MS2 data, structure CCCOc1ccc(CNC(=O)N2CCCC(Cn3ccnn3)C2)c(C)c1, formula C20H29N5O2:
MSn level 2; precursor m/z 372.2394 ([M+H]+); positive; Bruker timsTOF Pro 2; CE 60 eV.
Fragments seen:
large [above 30% of base peak]	121.065 [C8H9O+]
medium [5-30%]	77.038 [C6H5+]	91.054 [C7H7+]
small [below 5%]	103.054 [C8H7+]	93.070 [C7H9+]
Ion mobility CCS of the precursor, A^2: 199.9
